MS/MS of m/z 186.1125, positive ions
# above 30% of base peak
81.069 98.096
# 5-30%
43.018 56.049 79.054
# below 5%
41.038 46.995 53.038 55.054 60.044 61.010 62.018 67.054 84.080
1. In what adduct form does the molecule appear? [M+H]+
2. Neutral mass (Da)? 185.1052
3. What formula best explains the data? C9H15NO3
4. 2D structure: CC(=O)NC(C(=O)O)C1CCCC1
5. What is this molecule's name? 2-acetamido-2-cyclopentylacetic acid
6. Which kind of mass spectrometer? Orbitrap ID-X
7. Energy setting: NCE 60%
